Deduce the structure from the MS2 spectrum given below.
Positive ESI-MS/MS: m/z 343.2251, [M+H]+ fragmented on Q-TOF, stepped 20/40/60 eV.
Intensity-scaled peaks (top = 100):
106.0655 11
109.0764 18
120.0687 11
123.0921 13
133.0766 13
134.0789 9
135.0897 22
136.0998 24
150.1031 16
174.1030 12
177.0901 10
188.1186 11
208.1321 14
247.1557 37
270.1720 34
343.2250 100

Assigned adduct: [M+H]+. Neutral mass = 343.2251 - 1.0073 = 342.2178 Da.
Mass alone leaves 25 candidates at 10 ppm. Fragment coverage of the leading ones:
C15H27FN6O2 -0.4 ppm, 51%
C18H26N6O +3.0 ppm, 88%
C17H30N2O5 +6.9 ppm, 72%
The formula C18H26N6O best accounts for the observed fragments, at +3.0 ppm and RDBE 9.
Identify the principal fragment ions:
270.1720 C15H20N5+, loss of C3H7NO
247.1557 C13H19N4O+, loss of C5H8N2
150.1031 C8H12N3+, loss of C10H15N3O
136.0998 C8H12N2+, loss of C10H15N4O
109.0764 C6H9N2+, loss of C12H18N4O
Proposed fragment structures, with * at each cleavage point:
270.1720 *C(NCc1ccnc(N(C)C)c1)C(*)c1cnn(C)c1C
247.1557 *C1C(NCc2ccnc(N(C)C)c2)CC(=O)N1C
150.1031 *NCc1ccnc(N(C)C)c1
136.0998 *Cc1ccnc(N(C)C)c1
Taken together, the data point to Cc1c(C2C(NCc3ccnc(N(C)C)c3)CC(=O)N2C)cnn1C (C18H26N6O).
